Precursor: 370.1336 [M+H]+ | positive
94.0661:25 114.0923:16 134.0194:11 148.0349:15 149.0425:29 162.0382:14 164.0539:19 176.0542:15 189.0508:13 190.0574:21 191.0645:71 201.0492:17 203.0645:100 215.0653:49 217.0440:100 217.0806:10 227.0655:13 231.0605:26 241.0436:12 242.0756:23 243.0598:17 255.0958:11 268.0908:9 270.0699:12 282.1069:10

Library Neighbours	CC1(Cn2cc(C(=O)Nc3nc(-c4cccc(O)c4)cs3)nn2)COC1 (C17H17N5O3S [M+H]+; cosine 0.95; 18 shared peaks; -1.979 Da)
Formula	C18H19N5O2S
Precursor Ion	C18H20N5O2S+
Fragments	217.0440 C11H9N2OS+; 201.0492 C11H9N2S+; 191.0645 C10H11N2S+; 189.0508 C10H9N2S+; 176.0542 C10H10NS+; 162.0382 C9H8NS+
Smiles	Cc1ccc(-c2csc(NC(=O)c3cn(CC4(C)COC4)nn3)n2)cc1
Name	1-[(3-methyloxetan-3-yl)methyl]-N-[4-(4-methylphenyl)-1,3-thiazol-2-yl]-1H-1,2,3-triazole-4-carboxamide
Instrument	Bruker timsTOF Pro 2
Collision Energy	40 eV
Ccs	196.7
